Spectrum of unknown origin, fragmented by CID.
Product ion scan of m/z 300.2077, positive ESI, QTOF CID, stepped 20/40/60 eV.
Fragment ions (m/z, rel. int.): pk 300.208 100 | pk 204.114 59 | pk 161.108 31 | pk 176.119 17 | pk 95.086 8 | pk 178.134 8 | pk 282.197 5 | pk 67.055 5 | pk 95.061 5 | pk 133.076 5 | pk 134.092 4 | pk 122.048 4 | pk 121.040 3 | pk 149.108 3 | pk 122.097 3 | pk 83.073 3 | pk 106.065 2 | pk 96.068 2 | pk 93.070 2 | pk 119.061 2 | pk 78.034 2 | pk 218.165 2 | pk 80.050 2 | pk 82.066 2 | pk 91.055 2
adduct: [M+H]+
formula: C18H25N3O
smiles: O=C(Nc1ccc(N2CCCCC2)cn1)C(C1CC1)C1CC1
